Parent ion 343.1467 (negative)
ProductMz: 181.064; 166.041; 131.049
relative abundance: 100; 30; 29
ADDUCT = [M-H]-
FORMULA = C19H21FN2O3
FRAGMENTS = 181.064 C13H9O-, 166.041 C12H6O-
SMILES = COc1ccc(-c2ccc(C(=O)NCC(C)(C)C(N)=O)c(F)c2)cc1
INSTRUMENT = Bruker timsTOF Pro 2
COLLISION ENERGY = 60 eV
CCS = 192.7
